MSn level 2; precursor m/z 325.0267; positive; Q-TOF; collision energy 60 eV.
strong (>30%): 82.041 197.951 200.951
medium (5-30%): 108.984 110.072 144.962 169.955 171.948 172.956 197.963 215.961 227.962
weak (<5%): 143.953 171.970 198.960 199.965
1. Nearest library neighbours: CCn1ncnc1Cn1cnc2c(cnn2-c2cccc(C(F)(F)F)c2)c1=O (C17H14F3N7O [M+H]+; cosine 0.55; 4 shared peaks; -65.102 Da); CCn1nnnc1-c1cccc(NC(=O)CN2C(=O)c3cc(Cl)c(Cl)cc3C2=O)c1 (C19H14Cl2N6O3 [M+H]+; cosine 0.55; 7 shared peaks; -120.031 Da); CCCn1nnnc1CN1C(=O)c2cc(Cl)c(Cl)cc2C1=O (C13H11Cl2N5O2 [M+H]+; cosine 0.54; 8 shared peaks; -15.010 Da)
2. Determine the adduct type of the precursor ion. [M+H]+
3. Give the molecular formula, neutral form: C13H10Cl2N4O2
4. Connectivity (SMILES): CCn1ncnc1CN1C(=O)c2cc(Cl)c(Cl)cc2C1=O
5. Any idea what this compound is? 5,6-dichloro-2-[(1-ethyl-1H-1,2,4-triazol-5-yl)methyl]-2,3-dihydro-1H-isoindole-1,3-dione
